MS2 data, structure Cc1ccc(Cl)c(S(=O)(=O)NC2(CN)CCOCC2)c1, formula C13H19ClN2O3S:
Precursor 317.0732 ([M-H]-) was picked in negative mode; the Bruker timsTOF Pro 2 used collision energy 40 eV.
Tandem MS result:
big peaks (> 30 %): 317.073 [C13H18ClN2O3S-],203.989 [C7H7ClNO2S-],188.979 [C7H6ClO2S-],195.069,140.027
mid-size peaks (5–30 %): 162.023 [C5H8NO3S-],146.028 [C5H8NO2S-],193.064,158.061,139.031,104.050,125.015,191.048,132.012 [C4H6NO2S-],98.932,155.017 [C7H7O2S-]
small peaks (≤ 5 %): 141.010,194.073,168.014 [C7H6NO2S-],77.966 [NO2S-]
